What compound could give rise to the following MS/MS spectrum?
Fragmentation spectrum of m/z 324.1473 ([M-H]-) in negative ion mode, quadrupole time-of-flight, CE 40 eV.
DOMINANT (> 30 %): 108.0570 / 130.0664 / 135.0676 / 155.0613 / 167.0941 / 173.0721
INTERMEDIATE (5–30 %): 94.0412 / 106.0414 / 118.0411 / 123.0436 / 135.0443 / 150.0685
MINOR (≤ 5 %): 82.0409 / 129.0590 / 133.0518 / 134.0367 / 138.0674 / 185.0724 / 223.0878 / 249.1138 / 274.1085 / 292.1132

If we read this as [M-H]-, the neutral should be 324.1473 + 1.0073 = 325.1546 Da.
Taking C17H19N5O2 from the 31 candidates at 10 ppm (+2.2 ppm error, RDBE 11).
Explaining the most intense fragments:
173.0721 C10H9N2O-, loss of C7H9N3O
167.0941 C7H11N4O-, loss of C10H7NO
135.0676 C6H7N4-, loss of C11H11NO2
130.0664 C9H8N-, loss of C8H10N4O2
108.0570 C5H6N3-, loss of C12H12N2O2
These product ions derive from COC1CC(c2ncn[nH]2)N(C(=O)c2cc3ccc(C)cc3[nH]2)C1, molecular formula C17H19N5O2.
